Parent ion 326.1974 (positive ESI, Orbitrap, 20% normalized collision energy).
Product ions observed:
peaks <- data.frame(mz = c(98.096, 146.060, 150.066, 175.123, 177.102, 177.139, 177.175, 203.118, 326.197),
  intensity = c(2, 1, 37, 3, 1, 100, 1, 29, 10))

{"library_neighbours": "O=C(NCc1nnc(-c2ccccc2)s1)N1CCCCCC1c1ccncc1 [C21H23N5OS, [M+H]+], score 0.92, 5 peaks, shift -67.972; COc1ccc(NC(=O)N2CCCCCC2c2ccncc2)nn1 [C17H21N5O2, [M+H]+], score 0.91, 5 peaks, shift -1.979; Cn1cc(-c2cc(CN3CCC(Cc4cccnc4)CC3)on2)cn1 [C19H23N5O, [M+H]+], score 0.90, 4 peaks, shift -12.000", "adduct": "[M+H]+", "formula": "C18H23N5O", "precursor_ion": "C18H24N5O+", "smiles": "Cc1nccc(CNC(=O)N2CCCCCC2c2ccncc2)n1"}
